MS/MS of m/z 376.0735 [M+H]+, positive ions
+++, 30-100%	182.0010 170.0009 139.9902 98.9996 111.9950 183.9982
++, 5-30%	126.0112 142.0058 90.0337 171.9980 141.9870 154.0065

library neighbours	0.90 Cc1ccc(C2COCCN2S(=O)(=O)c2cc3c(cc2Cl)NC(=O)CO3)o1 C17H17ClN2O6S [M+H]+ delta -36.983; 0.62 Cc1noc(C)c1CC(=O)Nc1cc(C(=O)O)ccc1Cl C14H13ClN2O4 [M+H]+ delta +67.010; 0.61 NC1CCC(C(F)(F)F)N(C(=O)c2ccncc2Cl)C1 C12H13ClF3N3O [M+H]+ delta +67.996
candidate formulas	C13H15F5NO4P (+0.9 ppm), C14H18ClN3O5S (+1.7 ppm), C12H23ClNO6PS (-2.7 ppm), C23H9N3O3 (+4.9 ppm), C25H10FNO2 (-8.9 ppm); 153 CHNOPSFCl formulas within 10 ppm
formula	C14H18ClN3O5S
smiles	CCNC(=O)CN(CC)S(=O)(=O)c1cc2c(cc1Cl)NC(=O)CO2
instrument	Bruker timsTOF Pro 2
collision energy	60 eV
ccs	182.0
